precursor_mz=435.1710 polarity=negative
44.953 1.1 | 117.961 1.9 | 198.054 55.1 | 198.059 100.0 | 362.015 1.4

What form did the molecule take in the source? [M+HCOO]-. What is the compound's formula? C19H26N4O3S. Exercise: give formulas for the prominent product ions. 198.059 C9H12NO2S-. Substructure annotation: amide; sulfonamide; benzene ring; piperidine; pyrazole. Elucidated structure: CC(C)c1cccc(S(=O)(=O)N2CCCC(c3nn(C)cc3C(N)=O)C2)c1. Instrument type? Bruker timsTOF Pro 2. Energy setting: 60 eV. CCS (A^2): 210.9.
